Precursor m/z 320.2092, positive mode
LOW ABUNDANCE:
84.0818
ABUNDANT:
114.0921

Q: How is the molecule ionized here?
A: [M+H]+
Q: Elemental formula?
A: C16H25N5O2
Q: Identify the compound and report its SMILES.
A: CC(C(=O)N1CCC(Nc2cccnn2)CC1)N1CCOCC1
Q: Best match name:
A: 2-(morpholin-4-yl)-1-{4-[(pyridazin-3-yl)amino]piperidin-1-yl}propan-1-one
Q: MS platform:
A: Bruker timsTOF Pro 2
Q: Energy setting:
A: 40 eV
Q: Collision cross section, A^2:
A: 170.0
